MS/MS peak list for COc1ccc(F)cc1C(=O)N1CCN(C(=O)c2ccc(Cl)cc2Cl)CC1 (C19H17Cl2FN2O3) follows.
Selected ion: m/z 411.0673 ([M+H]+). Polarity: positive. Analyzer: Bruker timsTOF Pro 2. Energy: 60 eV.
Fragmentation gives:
strong (>30%): 95.029 [C6H4F+] 110.017 153.035 [C8H6FO2+]
medium (5-30%): 77.039 [C6H5+] 97.045 [C6H6F+] 138.012 144.961 172.956
weak (<5%): 74.015 [C6H2+] 75.023 [C6H3+] 82.022 [C5H3F+] 108.984 [C6H2Cl+] 125.040 [C7H6FO+]
Collision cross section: 195.7
